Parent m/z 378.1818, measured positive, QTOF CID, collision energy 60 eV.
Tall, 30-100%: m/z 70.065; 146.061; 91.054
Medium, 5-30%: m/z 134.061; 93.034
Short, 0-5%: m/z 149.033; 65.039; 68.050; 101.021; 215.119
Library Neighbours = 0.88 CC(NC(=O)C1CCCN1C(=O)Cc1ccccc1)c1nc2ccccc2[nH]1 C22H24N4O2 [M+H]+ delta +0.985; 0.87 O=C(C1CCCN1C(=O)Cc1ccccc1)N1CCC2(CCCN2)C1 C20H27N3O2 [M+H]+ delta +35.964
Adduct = [M+H]+
Formula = C22H23N3O3
Fragments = 146.061 C9H8NO+; 134.061 C8H8NO+; 93.034 C6H5O+; 91.054 C7H7+; 70.065 C4H8N+
Diagnostic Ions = 91.054 = benzyl/tropylium, 70.065 = pyrrolinium (proline/pyrrolidine immonium)
Groups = amide, benzene ring, pyrrolidine
Smiles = O=C(NCCc1nc2ccccc2o1)C1CCCN1C(=O)Cc1ccccc1
Name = N-[2-(1,3-benzoxazol-2-yl)ethyl]-1-(2-phenylacetyl)pyrrolidine-2-carboxamide
